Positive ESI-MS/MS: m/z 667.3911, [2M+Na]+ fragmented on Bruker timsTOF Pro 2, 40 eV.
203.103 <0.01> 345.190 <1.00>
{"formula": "C16H26N4O3"}
